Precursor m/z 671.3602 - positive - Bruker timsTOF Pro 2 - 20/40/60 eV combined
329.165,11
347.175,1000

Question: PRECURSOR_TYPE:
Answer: [2M+Na]+
Question: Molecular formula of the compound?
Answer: C17H25FN2O3
Question: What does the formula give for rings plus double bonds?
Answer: 6
